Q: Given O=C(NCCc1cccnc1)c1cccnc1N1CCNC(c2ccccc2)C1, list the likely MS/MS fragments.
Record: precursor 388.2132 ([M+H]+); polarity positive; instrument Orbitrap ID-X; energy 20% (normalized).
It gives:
266.1291 ... 33 C16H16N3O+; 269.1399 ... 54 C15H17N4O+; 310.1666 ... 19 C17H20N5O+; 345.1711 ... 2 C21H21N4O+; 388.2131 ... 100 C23H26N5O+
